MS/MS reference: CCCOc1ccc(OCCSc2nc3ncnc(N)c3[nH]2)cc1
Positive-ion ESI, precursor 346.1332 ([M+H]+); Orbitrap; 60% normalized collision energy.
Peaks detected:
strong (>30%): 166.0182 167.0260
medium (5-30%): 109.0282 110.0361 139.0072 140.0151 168.0339 177.0231 194.0496
weak (<5%): 81.0697 108.0429 109.0646 111.9963 121.0646 136.0617 150.0774 151.0752 152.0276 195.0334
